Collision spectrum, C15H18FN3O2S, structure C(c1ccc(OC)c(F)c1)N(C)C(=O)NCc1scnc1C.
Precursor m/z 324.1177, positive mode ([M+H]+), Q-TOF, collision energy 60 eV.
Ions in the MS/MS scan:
"Product m/z","INTENSITY"
"113.030","1000"
"155.028","674"
"139.056","376"
"112.022","285"
"77.039","109"
"86.006","93"
"100.022","80"
"105.034","74"
